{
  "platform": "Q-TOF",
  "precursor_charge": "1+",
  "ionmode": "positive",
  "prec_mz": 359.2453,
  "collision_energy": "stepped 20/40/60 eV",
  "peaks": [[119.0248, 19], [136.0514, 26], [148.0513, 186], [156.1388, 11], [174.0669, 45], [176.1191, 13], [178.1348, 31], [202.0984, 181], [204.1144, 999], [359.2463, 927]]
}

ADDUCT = [M+H]+
FORMULA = C20H30N4O2
SMILES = O=C(NCC1CCOC2(CCC2)C1)Nc1ccc(N2CCCCC2)nc1
